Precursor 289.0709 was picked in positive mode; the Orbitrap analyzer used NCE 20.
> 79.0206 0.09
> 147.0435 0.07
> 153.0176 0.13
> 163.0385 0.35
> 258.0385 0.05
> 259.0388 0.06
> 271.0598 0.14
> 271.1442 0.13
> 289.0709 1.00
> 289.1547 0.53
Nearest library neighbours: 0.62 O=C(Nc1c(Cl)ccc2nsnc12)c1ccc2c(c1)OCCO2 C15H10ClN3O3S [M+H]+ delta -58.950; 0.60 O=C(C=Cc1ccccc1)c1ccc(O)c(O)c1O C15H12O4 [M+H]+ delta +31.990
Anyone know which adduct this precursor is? [M+H]+
Molecule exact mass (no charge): 288.0634
Which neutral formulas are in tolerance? C15H12O6 (+0.8 ppm), C13H14F2O3S (+1.6 ppm), C8H18ClN2O5P (-2.0 ppm); 25 CHNOPSFCl formulas within 5 ppm
Predicted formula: C15H12O6
Write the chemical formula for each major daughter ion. 271.0598 C15H11O5+, 163.0385 C9H7O3+, 153.0176 C7H5O4+
